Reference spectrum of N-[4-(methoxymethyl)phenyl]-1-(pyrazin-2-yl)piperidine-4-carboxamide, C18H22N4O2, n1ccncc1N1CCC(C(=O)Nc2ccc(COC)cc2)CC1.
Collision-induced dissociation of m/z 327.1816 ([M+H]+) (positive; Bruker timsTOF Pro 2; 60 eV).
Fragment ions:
79.0305 (19, C4H3N2+), 81.0463 (19, C4H5N2+), 82.0664 (13, C5H8N+), 106.0662 (34, C7H8N+), 107.0629 (13, C6H7N2+), 108.0568 (100, C5H6N3+), 134.0726 (47, C7H8N3+), 162.1038 (23, C9H12N3+)
